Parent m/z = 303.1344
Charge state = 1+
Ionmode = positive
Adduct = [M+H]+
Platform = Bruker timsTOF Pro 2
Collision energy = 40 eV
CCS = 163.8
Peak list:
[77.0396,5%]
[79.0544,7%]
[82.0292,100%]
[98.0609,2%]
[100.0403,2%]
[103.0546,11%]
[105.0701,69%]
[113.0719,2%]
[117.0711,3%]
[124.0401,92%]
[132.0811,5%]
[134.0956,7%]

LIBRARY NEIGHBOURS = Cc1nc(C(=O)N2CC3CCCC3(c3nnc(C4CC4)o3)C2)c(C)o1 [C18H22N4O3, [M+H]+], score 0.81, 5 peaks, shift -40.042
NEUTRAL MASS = 302.1267
FORMULA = C16H18N2O4
PRECURSOR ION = C16H19N2O4+
FRAGMENTS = 124.0401 C6H6NO2+; 105.0701 C8H9+; 82.0292 C4H4NO+
RDBE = 9
SMILES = Cc1noc(C)c1C(=O)N(CCc1ccccc1)CC(=O)O
